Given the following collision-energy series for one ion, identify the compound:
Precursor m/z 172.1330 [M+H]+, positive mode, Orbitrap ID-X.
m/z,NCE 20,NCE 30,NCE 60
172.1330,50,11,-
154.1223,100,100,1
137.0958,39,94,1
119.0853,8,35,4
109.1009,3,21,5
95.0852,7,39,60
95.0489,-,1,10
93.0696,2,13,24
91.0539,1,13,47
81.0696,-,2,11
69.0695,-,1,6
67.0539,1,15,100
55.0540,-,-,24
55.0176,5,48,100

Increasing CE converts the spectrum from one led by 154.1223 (C9H16NO+) to one led by 55.0176 (C3H3O+).
Question: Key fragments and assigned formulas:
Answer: 154.1223 C9H16NO+; 137.0958 C9H13O+; 119.0853 C9H11+; 109.1009 C8H13+; 95.0852 C7H11+; 95.0489 C6H7O+; 93.0696 C7H9+; 81.0696 C6H9+
Question: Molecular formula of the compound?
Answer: C9H17NO2
Question: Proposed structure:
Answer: NCC1(CC(=O)O)CCCCC1
Question: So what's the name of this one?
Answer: gabapentin
